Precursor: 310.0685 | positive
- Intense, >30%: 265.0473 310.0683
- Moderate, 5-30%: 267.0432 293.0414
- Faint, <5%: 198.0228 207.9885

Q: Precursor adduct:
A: [M+H]+
Q: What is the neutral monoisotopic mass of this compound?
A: 309.0606
Q: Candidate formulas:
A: C15H10F3NO3 (-0.2 ppm), C12H15Cl2F2N3 (+0.4 ppm), C13H15N3O2S2 (+2.1 ppm), C14H16NO3PS (+7.7 ppm); 65 CHNOPSFCl formulas within 10 ppm
Q: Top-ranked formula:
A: C13H15N3O2S2
Q: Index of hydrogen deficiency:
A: 8
Q: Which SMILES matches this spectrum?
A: Cc1nc(-c2ccsc2)sc1C(=O)NC(C)(C)C(N)=O
Q: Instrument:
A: Bruker timsTOF Pro 2
Q: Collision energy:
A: 20 eV
Q: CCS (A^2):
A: 173.4
